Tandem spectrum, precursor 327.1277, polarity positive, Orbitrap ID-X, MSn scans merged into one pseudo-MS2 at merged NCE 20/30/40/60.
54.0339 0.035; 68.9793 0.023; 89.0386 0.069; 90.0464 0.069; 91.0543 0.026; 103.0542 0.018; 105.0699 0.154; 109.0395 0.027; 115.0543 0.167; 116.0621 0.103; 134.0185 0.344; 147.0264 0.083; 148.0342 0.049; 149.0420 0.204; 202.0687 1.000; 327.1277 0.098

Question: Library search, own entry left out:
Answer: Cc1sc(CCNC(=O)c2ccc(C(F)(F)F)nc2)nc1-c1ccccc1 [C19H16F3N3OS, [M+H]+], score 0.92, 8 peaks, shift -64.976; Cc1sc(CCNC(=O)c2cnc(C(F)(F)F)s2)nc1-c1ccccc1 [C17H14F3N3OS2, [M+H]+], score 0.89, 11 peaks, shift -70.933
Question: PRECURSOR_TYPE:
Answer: [M+H]+
Question: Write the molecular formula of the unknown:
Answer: C17H18N4OS
Question: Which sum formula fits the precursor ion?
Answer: C17H19N4OS+
Question: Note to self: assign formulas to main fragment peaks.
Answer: 202.0687 C12H12NS+, 54.0339 C3H4N+
Question: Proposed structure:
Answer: Cc1sc(CCNC(=O)c2ccnn2C)nc1-c1ccccc1
